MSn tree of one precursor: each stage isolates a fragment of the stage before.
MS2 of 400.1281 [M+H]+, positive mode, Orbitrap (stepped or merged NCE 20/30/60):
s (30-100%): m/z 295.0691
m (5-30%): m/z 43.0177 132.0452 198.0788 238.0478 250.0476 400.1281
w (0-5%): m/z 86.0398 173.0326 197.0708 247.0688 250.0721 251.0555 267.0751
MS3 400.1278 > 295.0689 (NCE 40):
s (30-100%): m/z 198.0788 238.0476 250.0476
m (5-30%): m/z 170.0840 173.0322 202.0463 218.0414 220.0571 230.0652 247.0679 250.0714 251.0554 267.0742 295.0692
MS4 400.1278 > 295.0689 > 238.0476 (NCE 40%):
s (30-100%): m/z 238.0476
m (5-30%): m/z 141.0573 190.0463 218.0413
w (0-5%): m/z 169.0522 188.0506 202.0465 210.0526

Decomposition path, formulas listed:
C18H18F4N3O3+ -(C4H8FNO)-> C14H10F3N2O2+ -(C2H3NO)-> C12H7F3NO+
Provide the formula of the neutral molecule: C18H17F4N3O3. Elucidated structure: NCc1cc(Oc2cccc(C(=O)N3CC(O)C(F)C3)c2)nc(C(F)(F)F)c1.
